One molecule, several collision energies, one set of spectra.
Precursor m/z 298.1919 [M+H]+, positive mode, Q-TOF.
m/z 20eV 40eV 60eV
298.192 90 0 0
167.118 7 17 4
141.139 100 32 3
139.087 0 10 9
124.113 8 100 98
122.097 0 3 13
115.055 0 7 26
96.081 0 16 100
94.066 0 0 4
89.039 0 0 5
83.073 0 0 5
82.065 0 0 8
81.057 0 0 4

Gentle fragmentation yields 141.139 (C8H17N2+) as the main ion, while stronger fragmentation makes 96.081 (C6H10N+) the main ion.
fragments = 167.118 C9H15N2O+, 141.139 C8H17N2+, 124.113 C8H14N+, 122.097 C8H12N+, 115.055 C9H7+, 96.081 C6H10N+
formula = C18H23N3O
smiles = O=C(NCC#Cc1ccccc1)NC1CCN2CCCCC12
name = 3-(octahydroindolizin-1-yl)-1-(3-phenylprop-2-yn-1-yl)urea
